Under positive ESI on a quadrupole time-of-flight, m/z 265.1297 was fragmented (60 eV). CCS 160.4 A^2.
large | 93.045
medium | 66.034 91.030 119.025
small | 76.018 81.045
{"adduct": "[M+H]+", "neutral_mass": "264.1222", "precursor_ion": "C12H17N4O3+", "formula": "C12H16N4O3", "rdbe": "7", "smiles": "CC1(NC(=O)Nc2ccc(C(N)=O)nc2)CCOC1"}
